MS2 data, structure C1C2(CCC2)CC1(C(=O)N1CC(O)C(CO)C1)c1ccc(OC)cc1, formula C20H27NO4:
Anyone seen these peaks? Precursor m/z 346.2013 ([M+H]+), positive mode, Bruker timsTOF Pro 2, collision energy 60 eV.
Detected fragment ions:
133.066 (rel. 100.0)
121.066 (rel. 72.4)
91.055 (rel. 52.6)
159.081 (rel. 46.7)
144.058 (rel. 38.2)
77.039 (rel. 31.5)
145.064 (rel. 27.1)
129.070 (rel. 26.5)
Collision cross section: 183.9
